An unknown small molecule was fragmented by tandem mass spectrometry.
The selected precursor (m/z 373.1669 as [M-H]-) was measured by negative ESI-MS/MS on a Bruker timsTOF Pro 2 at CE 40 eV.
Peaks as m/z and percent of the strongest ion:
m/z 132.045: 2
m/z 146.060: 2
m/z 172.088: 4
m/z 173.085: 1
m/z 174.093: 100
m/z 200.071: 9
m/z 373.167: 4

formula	C22H22N4O2
smiles	O=C1CCCN1c1ccc(CC(=O)Nc2ccnn2-c2ccccc2C)cc1
